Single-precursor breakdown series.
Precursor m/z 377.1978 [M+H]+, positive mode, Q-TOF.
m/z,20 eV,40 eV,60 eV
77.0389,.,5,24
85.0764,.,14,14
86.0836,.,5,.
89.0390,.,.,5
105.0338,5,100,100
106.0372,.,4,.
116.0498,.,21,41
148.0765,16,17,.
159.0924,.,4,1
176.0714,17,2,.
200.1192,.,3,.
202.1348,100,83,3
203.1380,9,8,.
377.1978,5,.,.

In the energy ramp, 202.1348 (C12H16N3+) starts as the base peak and 105.0338 (C7H5O+) ends as it.
fragments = 202.1348 C12H16N3+, 176.0714 C10H10NO2+, 148.0765 C9H10NO+, 116.0498 C8H6N+, 105.0338 C7H5O+, 85.0764 C4H9N2+, 77.0389 C6H5+
formula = C22H24N4O2
smiles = CC(NC(=O)c1ccccc1)C(=O)N1CCN(Cc2ccc(C#N)cc2)CC1
